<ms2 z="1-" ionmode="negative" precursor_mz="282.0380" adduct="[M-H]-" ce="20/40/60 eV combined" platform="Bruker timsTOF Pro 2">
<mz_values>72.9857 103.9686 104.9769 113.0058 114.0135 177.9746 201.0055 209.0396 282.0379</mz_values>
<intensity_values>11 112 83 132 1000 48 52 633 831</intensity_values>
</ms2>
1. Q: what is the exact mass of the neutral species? 283.0449
2. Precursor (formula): C11H12N3O2S2-
3. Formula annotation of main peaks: 177.9746 C3H4N3O2S2-, 114.0135 C3H4N3S-
4. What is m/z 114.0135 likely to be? C3H4N3S-
5. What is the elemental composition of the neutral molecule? C11H13N3O2S2
6. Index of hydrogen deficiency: 7
7. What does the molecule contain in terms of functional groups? aniline nitrogen; sulfonamide; benzene ring
8. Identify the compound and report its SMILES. n1nc(NS(=O)(=O)CCc2ccccc2)sc1C
